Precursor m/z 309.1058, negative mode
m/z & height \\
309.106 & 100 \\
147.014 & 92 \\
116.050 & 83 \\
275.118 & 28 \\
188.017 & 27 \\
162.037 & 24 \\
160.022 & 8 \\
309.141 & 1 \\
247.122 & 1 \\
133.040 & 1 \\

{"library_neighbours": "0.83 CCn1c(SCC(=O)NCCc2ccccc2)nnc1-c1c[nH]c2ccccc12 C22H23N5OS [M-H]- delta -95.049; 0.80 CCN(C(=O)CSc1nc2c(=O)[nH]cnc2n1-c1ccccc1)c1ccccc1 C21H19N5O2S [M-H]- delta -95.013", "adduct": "[M-H]-", "neutral_mass": "310.1140", "formula": "C18H18N2OS", "precursor_ion": "C18H17N2OS-", "fragments": "188.017 C10H6NOS-; 162.037 C9H8NS-; 160.022 C9H6NS-; 147.014 C8H5NS-; 116.050 C8H6N-", "name": "N-(3,5-dimethylphenyl)-2-(1H-indol-3-ylsulfanyl)acetamide", "smiles": "Cc1cc(C)cc(NC(=O)CSc2c[nH]c3ccccc23)c1", "instrument": "Orbitrap ID-X", "collision_energy": "NCE 20"}
